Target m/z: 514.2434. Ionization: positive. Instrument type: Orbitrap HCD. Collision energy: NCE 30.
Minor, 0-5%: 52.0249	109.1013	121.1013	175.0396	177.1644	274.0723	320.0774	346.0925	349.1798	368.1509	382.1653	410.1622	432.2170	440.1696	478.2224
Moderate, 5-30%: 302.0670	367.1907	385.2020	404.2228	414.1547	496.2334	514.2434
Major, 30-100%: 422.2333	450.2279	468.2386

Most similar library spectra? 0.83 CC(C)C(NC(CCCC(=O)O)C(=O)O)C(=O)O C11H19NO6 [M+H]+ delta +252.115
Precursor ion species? [M+H]+
What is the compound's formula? C28H35NO8
Peak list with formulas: 496.2334 C28H34NO7+; 468.2386 C27H34NO6+; 450.2279 C27H32NO5+; 422.2333 C26H32NO4+; 404.2228 C26H30NO3+
Which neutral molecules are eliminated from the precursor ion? H2O (water) to 496.2334; CH2O2 (formic acid (or H2O + CO)) to 468.2386
Assign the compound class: Organic acids and derivatives > Carboxylic acids and derivatives > Amino acids, peptides, and analogues
Candidate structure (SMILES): CC(C)=CCCC1(C)Oc2cc3c(c4c2C2C(O4)C(C)(O)CCC21)CN(C(CCC(=O)O)C(=O)O)C3=O
